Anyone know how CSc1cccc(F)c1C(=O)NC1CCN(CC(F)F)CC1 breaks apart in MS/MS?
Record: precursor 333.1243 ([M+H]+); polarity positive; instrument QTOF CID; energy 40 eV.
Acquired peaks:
Low (up to 5%): 94.0468 [C3H6F2N+]; 120.0624 [C5H8F2N+]; 153.9889 [C7H3FOS+]
Mid (5 to 30%): 141.0175; 148.0938 [C7H12F2N+]
High (over 30%): 169.0125 [C8H6FOS+]
CCS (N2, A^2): 170.3
